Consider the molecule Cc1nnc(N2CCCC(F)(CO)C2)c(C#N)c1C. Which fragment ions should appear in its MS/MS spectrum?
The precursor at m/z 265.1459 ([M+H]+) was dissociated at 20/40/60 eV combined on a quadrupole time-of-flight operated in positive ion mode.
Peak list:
{265.146 <71> 245.140 <20> 227.130 <56> 215.130 <100> 199.099 <7> 187.098 <68> 175.098 <6> 172.078 <6> 161.083 <14> 149.083 <13> 146.072 <5> 144.060 <4> 134.072 <9> 132.057 <7> 119.061 <7> 105.045 <7> 77.039 <6>}
CCS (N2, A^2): 159.3
